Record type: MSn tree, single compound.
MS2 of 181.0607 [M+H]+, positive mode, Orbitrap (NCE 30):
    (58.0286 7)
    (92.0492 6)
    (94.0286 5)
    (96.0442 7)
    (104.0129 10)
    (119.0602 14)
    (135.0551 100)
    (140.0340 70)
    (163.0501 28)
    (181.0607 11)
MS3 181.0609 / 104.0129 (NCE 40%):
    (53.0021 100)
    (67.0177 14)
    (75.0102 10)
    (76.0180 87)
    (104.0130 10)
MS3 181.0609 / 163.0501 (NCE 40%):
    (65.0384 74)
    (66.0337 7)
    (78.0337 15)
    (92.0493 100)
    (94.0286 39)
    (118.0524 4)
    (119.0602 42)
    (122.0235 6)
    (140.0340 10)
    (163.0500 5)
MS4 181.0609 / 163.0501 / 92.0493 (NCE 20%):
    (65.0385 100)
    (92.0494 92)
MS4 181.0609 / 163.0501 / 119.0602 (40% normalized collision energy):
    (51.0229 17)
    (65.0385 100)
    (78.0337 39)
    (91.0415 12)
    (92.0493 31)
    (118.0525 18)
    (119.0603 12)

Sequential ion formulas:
C8H9N2O3+, minus C2H7NO2 gives C6H2NO+
C8H9N2O3+, minus H2O gives C8H7N2O2+, minus C2HNO2 gives C6H6N+
C8H9N2O3+, minus H2O gives C8H7N2O2+, minus CO2 gives C7H7N2+
1. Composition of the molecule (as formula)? C8H8N2O3
2. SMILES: CNC(=O)c1cccc(C(=O)O)n1
